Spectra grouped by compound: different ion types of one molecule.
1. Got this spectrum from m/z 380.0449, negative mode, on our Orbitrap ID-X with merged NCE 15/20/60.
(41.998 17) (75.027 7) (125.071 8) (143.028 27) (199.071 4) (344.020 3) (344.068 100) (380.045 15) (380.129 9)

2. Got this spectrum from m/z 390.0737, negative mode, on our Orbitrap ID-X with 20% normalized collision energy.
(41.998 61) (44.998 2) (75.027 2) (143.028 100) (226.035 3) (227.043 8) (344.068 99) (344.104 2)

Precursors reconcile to 345.0755 from 380.0449 as [M+Cl]-; 345.0755 from 390.0737 as [M+HCOO]-.
Formula	C14H14F3N3O2S
Fragments	from the [M+HCOO]- precursor, 344.068 C14H13F3N3O2S-; 41.998 CNO-
Smiles	CCCSc1nnc(CNC(=O)c2cccc(C(F)(F)F)c2)o1
